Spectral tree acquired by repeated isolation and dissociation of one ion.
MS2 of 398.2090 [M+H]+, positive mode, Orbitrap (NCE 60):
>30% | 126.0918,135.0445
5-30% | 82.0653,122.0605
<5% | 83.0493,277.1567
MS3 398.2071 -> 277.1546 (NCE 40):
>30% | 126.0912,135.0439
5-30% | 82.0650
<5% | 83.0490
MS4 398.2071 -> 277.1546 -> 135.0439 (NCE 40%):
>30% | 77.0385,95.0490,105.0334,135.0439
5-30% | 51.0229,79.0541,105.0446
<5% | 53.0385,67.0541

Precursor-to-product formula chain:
C22H28N3O4+ -(C7H7NO)-> C15H21N2O3+ -(C7H14N2O)-> C8H7O2+
Neutral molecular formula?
C22H27N3O4
Tentative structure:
Cc1cc(C)c(C(=O)N2CCC(CC(=O)NCc3ccc4c(c3)OCO4)CC2)[nH]1
Which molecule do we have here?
N-[(2H-1,3-BENZODIOXOL-5-YL)METHYL]-2-[1-(3,5-DIMETHYL-1H-PYRROLE-2-CARBONYL)PIPERIDIN-4-YL]ACETAMIDE
